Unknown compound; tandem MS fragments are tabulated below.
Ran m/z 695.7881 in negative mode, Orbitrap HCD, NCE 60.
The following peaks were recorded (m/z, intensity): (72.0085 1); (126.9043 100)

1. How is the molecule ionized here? [M+HCOO]-
2. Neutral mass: 650.7901
3. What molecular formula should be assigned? C15H12I3NO4
4. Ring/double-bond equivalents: 9
5. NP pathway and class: Amino acids and Peptides / Small peptides
6. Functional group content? carboxylic acid, phenol, primary amine, benzene ring
7. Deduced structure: c1c(CC(N)C(=O)O)cc(I)c(Oc2ccc(O)c(I)c2)c1I
8. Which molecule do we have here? liothyronine
9. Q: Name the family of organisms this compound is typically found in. Hominidae
